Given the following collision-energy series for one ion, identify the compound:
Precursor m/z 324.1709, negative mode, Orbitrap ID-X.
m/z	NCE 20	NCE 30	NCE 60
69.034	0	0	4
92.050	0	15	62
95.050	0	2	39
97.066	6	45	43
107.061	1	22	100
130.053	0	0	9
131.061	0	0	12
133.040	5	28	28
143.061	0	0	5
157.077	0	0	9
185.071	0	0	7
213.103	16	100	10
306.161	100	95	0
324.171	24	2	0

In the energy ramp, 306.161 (C19H20N3O-) starts as the base peak and 107.061 (C6H7N2-) ends as it.
Which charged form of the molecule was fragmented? [M-H]-
Peak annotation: 306.161 C19H20N3O-, 213.103 C13H13N2O-, 133.040 C7H5N2O-, 131.061 C8H7N2-, 107.061 C6H7N2-, 97.066 C6H9O-, 95.050 C6H7O-, 92.050 C6H6N-
What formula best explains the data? C19H23N3O2
Enter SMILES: Nc1ccccc1NC(=O)CCCCCC(=O)Nc1ccccc1
